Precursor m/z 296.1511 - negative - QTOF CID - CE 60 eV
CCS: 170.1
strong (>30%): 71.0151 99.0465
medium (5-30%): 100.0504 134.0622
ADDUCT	[M-H]-
CANDIDATE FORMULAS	C15H23NO5 (+2.5 ppm), C13H25F2NO2S (+3.3 ppm), C10H24ClN5O3 (+5.4 ppm), C8H20FN7O4 (+7.7 ppm); 18 CHNOPSFCl formulas within 10 ppm
FORMULA	C15H23NO5
SMILES	O=C(OCC1CC1)N1CCCC(O)(C2(C(=O)O)CCC2)C1
